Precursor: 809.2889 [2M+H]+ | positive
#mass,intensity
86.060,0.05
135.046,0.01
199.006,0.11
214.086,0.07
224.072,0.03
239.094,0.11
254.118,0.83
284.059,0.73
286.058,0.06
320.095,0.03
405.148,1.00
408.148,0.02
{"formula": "C20H24N2O5S", "precursor_ion": "C40H49N4O10S2+", "fragments": "405.148 C20H25N2O5S+, 284.059 C12H14NO5S+, 254.118 C16H16NO2+, 199.006 C8H7O4S+, 86.060 C4H8NO+", "smiles": "COc1ccc(S(=O)(=O)N2CCOCC2)cc1C(=O)Nc1cc(C)cc(C)c1", "instrument": "Bruker timsTOF Pro 2", "collision_energy": "60 eV", "ccs": "284.2"}
